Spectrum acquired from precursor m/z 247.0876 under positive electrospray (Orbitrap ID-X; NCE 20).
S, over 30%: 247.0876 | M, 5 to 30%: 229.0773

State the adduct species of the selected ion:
[M+H]+
Formula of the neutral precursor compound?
C13H11FN2O2
Which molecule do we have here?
1-(2-fluorophenyl)-1H,4H,5H,6H-cyclopenta[c]pyrazole-3-carboxylic acid
SMILES:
O=C(O)c1nn(-c2ccccc2F)c2c1CCC2
